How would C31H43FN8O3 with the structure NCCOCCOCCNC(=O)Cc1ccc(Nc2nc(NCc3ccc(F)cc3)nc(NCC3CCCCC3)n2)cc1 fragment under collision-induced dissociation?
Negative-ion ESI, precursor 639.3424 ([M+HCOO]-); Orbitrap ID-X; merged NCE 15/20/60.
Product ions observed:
mass = [130.0531, 131.0610, 137.1079, 149.0516, 261.1135, 305.1608, 593.3355];
rel = [11, 39, 12, 29, 5, 68, 100];
ann = ["", "C8H7N2-", "C8H13N2-", "", "", "", "C31H42FN8O3-"]
